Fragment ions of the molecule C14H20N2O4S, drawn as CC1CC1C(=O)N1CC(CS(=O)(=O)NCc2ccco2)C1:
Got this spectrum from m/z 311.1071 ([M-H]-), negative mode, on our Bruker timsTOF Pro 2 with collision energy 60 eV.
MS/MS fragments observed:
mz,intensity,formula
63.9635,100,O2S-
64.9708,46,HO2S-
67.0196,12,C4H3O-
80.0513,4,C5H6N-
81.0344,12,C5H5O-
90.0346,3,C6H4N-
94.0305,10,C5H4NO-
98.0609,14,C5H8NO-
107.0373,2,C6H5NO-
107.0502,3,C7H7O-
114.9852,4,C4H3O2S-
136.0770,3,C8H10NO-
138.0924,6,C8H12NO-
152.0728,2,
CCS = 178.5
